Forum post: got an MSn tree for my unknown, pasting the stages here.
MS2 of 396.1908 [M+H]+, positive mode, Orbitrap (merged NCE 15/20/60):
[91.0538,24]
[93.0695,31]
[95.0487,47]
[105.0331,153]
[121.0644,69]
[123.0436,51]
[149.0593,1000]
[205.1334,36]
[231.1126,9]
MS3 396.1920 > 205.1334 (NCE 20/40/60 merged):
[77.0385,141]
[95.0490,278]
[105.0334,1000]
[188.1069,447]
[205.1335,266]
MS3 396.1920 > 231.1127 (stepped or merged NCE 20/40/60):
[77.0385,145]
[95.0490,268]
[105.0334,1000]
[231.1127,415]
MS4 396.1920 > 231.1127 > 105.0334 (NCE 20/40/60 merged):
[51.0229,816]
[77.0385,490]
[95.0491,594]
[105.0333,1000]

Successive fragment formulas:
C22H26N3O4+ -(C10H9NO3)-> C12H17N2O+
C22H26N3O4+ -(C9H11NO2)-> C13H15N2O2+ -(C6H10N2O)-> C7H5O+
Formula	C22H25N3O4
Smiles	O=C(NCc1ccc2c(c1)OCCO2)NC1CCN(C(=O)c2ccccc2)CC1
